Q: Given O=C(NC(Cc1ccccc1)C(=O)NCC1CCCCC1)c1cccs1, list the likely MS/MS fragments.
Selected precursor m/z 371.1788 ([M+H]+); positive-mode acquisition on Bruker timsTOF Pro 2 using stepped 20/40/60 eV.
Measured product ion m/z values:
below 5%:
82.995	232.062
5-30%:
97.101	114.128	258.059
above 30% of base peak:
110.990	230.064
Collision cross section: 192.9
